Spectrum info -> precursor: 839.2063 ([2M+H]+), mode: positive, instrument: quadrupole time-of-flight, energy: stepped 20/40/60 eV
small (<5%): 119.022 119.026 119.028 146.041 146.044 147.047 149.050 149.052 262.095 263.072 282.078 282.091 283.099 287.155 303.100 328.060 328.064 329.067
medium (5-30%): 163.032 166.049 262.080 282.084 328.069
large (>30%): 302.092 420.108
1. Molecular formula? C19H13F4N5O2
2. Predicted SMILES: C(F)(F)(F)C1(c2nc(-c3cccc(F)c3)no2)CCN(C(=O)c2ccc(C#N)[nH]2)C1
